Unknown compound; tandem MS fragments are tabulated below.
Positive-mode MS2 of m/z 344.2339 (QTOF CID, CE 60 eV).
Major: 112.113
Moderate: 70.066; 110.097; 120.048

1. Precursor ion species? [M+H]+
2. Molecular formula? C20H29N3O2
3. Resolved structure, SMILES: CC(C)N1CCCC(C(=O)N2CCC(C(N)=O)(c3ccccc3)C2)C1
